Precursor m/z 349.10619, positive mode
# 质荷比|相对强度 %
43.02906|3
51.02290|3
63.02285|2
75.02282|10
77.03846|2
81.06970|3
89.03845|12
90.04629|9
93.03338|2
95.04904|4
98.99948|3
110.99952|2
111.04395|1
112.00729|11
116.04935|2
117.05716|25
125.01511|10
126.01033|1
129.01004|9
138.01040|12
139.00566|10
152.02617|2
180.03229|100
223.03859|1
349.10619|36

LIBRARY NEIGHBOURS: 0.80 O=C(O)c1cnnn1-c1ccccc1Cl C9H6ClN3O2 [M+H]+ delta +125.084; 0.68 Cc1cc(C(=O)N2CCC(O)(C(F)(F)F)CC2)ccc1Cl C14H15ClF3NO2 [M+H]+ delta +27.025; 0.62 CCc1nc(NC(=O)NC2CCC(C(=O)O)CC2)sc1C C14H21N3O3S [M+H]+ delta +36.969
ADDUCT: [M+H]+
FORMULA: C16H17ClN4O3
FRAGMENTS: 180.03229 C8H7ClN3+; 125.01511 C7H6Cl+; 112.00729 C6H5Cl+; 89.03845 C7H5+; 75.02282 C6H3+
DIAGNOSTIC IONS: 125.01511 = chlorobenzyl
SMILES: c1(-n2nncc2C(=O)NC2CCC(C(=O)O)CC2)ccccc1Cl
INSTRUMENT: Orbitrap ID-X, MSn scans merged into one pseudo-MS2
COLLISION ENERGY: stepped or merged NCE 20/40/45/60
